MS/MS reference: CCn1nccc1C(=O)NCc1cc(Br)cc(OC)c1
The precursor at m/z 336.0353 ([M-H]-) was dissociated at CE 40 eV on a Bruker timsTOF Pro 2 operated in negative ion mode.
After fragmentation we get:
SMALL [≤ 5 %]:
197.095 211.975 239.966 [C9H7BrNO2-]
MEDIUM [5–30 %]:
67.030 [C3H3N2-] 117.022 308.005 [C12H11BrN3O2-]
LARGE [> 30 %]:
78.919 [Br-]
Ion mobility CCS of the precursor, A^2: 172.0
